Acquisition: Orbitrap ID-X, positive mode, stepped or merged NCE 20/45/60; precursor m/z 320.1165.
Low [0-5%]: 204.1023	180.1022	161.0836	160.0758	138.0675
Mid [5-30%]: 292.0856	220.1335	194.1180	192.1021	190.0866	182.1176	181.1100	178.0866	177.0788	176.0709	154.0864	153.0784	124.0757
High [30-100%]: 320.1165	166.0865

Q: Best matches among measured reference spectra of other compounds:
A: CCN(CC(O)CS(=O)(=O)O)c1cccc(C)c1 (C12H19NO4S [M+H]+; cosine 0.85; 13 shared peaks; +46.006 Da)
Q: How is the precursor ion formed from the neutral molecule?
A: [M+H]+
Q: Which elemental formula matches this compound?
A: C13H21NO6S
Q: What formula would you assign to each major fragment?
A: 292.0856 C11H18NO6S+, 220.1335 C13H18NO2+, 192.1021 C11H14NO2+, 190.0866 C11H12NO2+, 181.1100 C10H15NO2+, 176.0709 C10H10NO2+, 166.0865 C9H12NO2+, 153.0784 C8H11NO2+
Q: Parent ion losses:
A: C2H4 (ethylene) to 292.0856
Q: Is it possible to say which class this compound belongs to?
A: Methoxybenzenes
Q: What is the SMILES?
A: CCN(CC(O)CS(=O)(=O)O)c1cc(OC)cc(OC)c1
Q: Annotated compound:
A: DAOS
